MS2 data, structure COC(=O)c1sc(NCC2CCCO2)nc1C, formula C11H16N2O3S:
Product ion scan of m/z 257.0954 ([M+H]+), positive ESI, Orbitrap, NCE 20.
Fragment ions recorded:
strong (>30%): 257.0952 [C11H17N2O3S+]
medium (5-30%): 173.0379 [C6H9N2O2S+] 85.0646 [C5H9O+]
